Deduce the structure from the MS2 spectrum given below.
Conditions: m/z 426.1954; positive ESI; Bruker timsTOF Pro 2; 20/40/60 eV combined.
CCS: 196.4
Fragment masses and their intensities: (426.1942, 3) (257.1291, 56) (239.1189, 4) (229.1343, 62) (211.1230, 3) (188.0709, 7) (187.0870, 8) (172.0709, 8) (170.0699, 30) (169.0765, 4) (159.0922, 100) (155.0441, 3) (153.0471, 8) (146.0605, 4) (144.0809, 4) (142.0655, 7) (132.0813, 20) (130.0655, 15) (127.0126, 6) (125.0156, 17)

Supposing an [M+H]+ ion, M works out to 426.1954 - 1.0073 = 425.1881 Da.
Elemental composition C24H28ClN3O2 (+2.6 ppm, RDBE 12), picked from 121 formulas within 10 ppm.
Reading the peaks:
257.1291 C15H17N2O2+, loss of C9H12ClN
229.1343 C14H17N2O+, loss of C10H12ClNO
187.0870 C11H11N2O+, loss of C13H18ClNO
159.0922 C10H11N2+, loss of C14H18ClNO2; tryptophan immonium
153.0471 C9H10Cl+, loss of C15H19N3O2
142.0655 C10H8N+, loss of C14H21ClN2O2
132.0813 C9H10N+, loss of C15H19ClN2O2
130.0655 C9H8N+, loss of C15H21ClN2O2; indolylmethyl (quinolinium)
125.0156 C7H6Cl+, loss of C17H23N3O2; chlorobenzyl
Which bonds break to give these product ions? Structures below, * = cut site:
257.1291 *C(=O)C(Cc1c[nH]c2ccccc12)NC(=O)C(C)C
229.1343 *C(Cc1c[nH]c2ccccc12)NC(=O)C(C)C
159.0922 *NC(*)Cc1c[nH]c2ccccc12
153.0471 *C(C)Cc1cccc(Cl)c1
Hit: N-[1-(3-chlorophenyl)propan-2-yl]-3-(1H-indol-3-yl)-2-(2-methylpropanamido)propanamide, C24H28ClN3O2, CC(Cc1cccc(Cl)c1)NC(=O)C(Cc1c[nH]c2ccccc12)NC(=O)C(C)C
